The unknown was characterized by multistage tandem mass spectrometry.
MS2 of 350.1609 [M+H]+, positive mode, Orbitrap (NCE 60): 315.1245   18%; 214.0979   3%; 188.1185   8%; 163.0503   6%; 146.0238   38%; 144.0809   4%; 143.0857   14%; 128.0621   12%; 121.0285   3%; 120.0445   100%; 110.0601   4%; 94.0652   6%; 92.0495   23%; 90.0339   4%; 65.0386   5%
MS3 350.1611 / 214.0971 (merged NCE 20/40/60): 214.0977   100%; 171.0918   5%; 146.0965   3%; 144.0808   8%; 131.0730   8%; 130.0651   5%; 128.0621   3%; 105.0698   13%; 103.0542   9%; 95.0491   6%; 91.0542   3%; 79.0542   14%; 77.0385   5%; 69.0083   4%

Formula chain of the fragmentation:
C19H20N5O2+, minus C7H8N2O gives C12H12N3O+
- Composition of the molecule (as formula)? C19H19N5O2
- Give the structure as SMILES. Cc1cc(C)cc(-c2cc(NC(=O)c3ccc(NC(N)=O)cc3)n[nH]2)c1
- Identify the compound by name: 4-(carbamoylamino)-N-[3-(3,5-dimethylphenyl)-1H-pyrazol-5-yl]benzamide
